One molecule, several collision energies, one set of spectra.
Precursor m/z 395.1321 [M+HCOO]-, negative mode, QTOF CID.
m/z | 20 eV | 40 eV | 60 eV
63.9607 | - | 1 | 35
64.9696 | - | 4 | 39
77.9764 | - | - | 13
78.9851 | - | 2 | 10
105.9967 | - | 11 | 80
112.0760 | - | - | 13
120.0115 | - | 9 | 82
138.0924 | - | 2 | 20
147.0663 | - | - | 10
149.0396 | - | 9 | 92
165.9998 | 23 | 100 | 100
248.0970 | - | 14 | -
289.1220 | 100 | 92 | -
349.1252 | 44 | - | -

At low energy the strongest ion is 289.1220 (C12H21N2O4S-), but at high energy 165.9998 (C4H8NO2S2-) outgrows it.
fragments	349.1252 C14H25N2O4S2-, 289.1220 C12H21N2O4S-, 248.0970 C10H18NO4S-, 165.9998 C4H8NO2S2-, 138.0924 C8H12NO-, 120.0115 C3H6NO2S-, 112.0760 C6H10NO-, 105.9967 C2H4NO2S-
formula	C14H26N2O4S2
smiles	CC1CCC(CCC(=O)NCCS(=O)(=O)N2CCSCC2)O1
